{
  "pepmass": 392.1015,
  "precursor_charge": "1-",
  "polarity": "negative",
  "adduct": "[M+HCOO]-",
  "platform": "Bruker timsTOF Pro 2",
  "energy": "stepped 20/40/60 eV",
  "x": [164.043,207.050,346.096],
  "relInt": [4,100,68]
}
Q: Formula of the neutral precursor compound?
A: C13H16F3N5OS
Q: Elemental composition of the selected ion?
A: C14H17F3N5O3S-
Q: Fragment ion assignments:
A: 346.096 C13H15F3N5OS-; 207.050 C6H6F3N4O-
Q: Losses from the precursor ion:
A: CH2O2 (formic acid from the adduct) to 346.096
Q: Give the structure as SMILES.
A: CCc1cnc(CCNC(=O)Nc2cnn(CC(F)(F)F)c2)s1
